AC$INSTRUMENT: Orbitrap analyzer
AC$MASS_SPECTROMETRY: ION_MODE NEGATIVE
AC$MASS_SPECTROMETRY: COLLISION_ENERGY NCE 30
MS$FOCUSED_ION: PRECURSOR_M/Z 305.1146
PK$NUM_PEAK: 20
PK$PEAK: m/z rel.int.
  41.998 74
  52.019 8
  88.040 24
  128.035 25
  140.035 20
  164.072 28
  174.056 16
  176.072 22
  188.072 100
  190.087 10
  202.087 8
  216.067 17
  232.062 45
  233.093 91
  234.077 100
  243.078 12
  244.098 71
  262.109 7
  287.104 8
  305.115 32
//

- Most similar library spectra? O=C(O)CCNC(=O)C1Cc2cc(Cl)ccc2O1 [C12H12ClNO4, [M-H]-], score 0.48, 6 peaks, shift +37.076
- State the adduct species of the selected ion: [M-H]-
- Formulas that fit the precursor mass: C14H24FO2PS (0.0 ppm), C15H18N2O5 (+1.0 ppm), C8H15F5N6O (-2.9 ppm), C18H23ClS (+3.2 ppm), C8H21ClF2N6S (+4.5 ppm); 22 CHNOPSFCl formulas within 5 ppm
- Which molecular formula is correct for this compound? C15H18N2O5
- Annotate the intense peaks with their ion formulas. 233.093 C12H13N2O3-; 188.072 C11H10NO2-; 41.998 CNO-
- Top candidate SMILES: COC(=O)c1ccc2c(c1)CCC(NC(=O)C(C)O)C(=O)N2
